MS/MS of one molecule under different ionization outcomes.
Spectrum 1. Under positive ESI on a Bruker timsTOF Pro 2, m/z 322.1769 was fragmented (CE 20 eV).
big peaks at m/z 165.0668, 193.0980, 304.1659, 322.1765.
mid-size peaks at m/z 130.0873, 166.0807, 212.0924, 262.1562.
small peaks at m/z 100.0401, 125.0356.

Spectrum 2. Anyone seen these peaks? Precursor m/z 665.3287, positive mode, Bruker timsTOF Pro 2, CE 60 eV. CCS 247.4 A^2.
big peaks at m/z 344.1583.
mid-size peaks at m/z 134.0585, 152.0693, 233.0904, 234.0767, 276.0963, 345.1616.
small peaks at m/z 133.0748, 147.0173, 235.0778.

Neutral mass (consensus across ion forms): 321.1696 from 322.1769 as [M+H]+; 321.1697 from 665.3287 as [2M+Na]+
1. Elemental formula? C16H23N3O4
2. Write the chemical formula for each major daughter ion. from the [M+H]+ precursor, 304.1659 C16H22N3O3+; 262.1562 C14H20N3O2+; 193.0980 C10H13N2O2+; 165.0668 C8H9N2O2+; 130.0873 C6H12NO2+
3. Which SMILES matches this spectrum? O=C(O)CC1CCCN1C(=O)CCc1nc(C2CCCC2)no1
